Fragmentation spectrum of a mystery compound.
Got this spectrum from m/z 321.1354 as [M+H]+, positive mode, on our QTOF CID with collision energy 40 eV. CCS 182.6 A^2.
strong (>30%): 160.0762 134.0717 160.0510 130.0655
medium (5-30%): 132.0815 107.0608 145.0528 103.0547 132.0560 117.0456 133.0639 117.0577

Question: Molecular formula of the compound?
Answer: C18H16N4O2
Question: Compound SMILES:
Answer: c12c(CC(=O)Nc3cccc4cn[nH]c34)c[nH]c1cccc2OC
